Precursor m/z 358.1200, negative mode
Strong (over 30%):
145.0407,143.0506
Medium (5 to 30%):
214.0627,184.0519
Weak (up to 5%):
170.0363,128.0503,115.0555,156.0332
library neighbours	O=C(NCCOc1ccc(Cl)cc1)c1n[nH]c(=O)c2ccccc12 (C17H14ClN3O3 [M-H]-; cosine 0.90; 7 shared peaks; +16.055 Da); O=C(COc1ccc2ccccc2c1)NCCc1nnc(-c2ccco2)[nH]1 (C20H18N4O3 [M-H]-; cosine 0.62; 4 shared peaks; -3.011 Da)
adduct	[M-H]-
formula	C21H17N3O3
fragments	214.0627 C11H8N3O2-, 184.0519 C10H6N3O-, 170.0363 C9H4N3O-, 145.0407 C8H5N2O-, 143.0506 C10H7O-
smiles	c1(OCCNC(=O)c2n[nH]c(=O)c3ccccc23)ccc2ccccc2c1
instrument	Bruker timsTOF Pro 2
collision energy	40 eV
ccs	192.6
